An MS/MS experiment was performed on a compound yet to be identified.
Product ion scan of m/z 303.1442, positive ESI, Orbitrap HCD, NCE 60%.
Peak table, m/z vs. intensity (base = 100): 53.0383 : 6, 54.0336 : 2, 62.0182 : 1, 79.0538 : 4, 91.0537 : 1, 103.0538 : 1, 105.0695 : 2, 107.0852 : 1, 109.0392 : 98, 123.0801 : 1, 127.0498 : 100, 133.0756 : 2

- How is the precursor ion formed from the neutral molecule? [M+H]+
- Which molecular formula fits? C15H18N4O3
- Proposed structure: CCc1ccc(OCC(=O)NNC(=O)c2cc(C)[nH]n2)cc1
